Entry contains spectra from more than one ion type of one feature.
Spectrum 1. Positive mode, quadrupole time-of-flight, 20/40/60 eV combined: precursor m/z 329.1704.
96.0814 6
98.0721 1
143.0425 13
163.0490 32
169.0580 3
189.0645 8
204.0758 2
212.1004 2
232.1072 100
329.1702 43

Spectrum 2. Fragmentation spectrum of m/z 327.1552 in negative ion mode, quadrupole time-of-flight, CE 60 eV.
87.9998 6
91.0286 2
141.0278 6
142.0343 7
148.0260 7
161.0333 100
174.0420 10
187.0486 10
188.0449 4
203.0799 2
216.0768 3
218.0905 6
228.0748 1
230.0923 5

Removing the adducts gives 328.1631 from 329.1704 as [M+H]+, 328.1625 from 327.1552 as [M-H]-.
formula	C14H19F3N6
fragments	from the [M-H]- precursor, 187.0486 C8H6F3N2-; 174.0420 C7H5F3N2-; 161.0333 C6H4F3N2-; 148.0260 C5H3F3N2-; 141.0278 C6H3F2N2-
smiles	CCn1ncnc1CN1CCCC(c2ncc(C(F)(F)F)[nH]2)C1
name	1-[(1-ethyl-1H-1,2,4-triazol-5-yl)methyl]-3-[5-(trifluoromethyl)-1H-imidazol-2-yl]piperidine
